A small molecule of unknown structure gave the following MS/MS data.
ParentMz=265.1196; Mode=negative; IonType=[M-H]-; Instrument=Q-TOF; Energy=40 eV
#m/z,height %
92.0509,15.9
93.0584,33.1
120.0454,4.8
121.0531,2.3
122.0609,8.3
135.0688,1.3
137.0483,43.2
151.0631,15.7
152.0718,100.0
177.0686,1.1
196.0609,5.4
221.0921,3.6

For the [M-H]- case the neutral comes to 265.1196 + 1.0073 = 266.1269 Da.
Note: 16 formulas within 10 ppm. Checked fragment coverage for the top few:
C13H18N2O4 +0.8 ppm, 100%
C7H19N6O3P +4.7 ppm, 91%
C11H15FN6O -8.5 ppm, 96%
Checked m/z 221.0921 again - fits C11H13N2O3- under C13H18N2O4, nothing fits under C11H15FN6O.
Going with C13H18N2O4 here - most fragments fit it, +0.8 ppm off, RDBE 6.
Going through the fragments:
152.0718 C8H10NO2-, loss of C5H7NO2
151.0631 C8H9NO2-, loss of C5H8NO2
137.0483 C7H7NO2-, loss of C6H10NO2
93.0584 C6H7N-, loss of C7H10NO4
92.0509 C6H6N-, loss of C7H11NO4
Substructures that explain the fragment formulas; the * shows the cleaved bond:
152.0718 *c1[nH]c(C)c(C(=O)OC)c1C
151.0631 *c1[nH]c(C)c(C(=O)OC)c1C
93.0584 *c1[nH]c(C)c(*)c1C
92.0509 *c1[nH]c(C)c(*)c1C
Correct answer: COC(=O)c1c(C)[nH]c(C(=O)N2CCOCC2)c1C with formula C13H18N2O4
